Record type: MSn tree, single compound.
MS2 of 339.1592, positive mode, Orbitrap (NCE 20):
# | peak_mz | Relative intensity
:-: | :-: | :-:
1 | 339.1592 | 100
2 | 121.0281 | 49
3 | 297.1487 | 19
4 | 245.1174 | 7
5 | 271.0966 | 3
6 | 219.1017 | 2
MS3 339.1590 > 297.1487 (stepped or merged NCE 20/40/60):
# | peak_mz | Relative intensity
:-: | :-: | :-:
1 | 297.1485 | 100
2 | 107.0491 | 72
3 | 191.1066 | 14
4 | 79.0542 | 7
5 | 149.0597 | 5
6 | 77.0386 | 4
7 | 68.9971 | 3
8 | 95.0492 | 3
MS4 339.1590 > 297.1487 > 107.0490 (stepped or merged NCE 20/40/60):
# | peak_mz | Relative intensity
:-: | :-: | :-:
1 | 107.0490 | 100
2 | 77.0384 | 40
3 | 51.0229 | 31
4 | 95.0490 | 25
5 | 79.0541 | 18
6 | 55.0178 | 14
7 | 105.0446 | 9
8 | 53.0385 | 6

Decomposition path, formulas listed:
C21H23O4+ -(C2H2O)-> C19H21O3+ -(C12H14O2)-> C7H7O+
- Which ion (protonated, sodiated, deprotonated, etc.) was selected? [M+H]+
- Composition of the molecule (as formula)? C21H22O4
- Title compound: Licochalcone E
- Predicted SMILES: C=C(C)C(C)c1cc(C=CC(=O)c2ccc(O)cc2)c(OC)cc1O
